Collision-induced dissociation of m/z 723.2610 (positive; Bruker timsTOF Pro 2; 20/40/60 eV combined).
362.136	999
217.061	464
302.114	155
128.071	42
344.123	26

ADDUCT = [2M+H]+
FORMULA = C17H19N3O6
GROUPS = carboxylic acid, amide, benzene ring, morpholine, pyrimidine
SMILES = CCn1c(=O)[nH]c2cc(C(=O)N3CCOC(CC(=O)O)C3)ccc2c1=O
